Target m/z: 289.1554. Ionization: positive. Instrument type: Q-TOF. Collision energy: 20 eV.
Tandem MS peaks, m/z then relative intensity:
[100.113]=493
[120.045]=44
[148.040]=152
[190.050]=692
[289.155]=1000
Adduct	[M+H]+
Neutral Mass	288.1474
Precursor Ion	C16H21N2O3+
Fragments	190.050 C10H8NO3+, 148.040 C8H6NO2+, 120.045 C7H6NO+, 100.113 C6H14N+
Formula	C16H20N2O3
Rdbe	8
Smiles	O=C1Nc2ccccc2OC1CC(=O)N1CCCCCC1
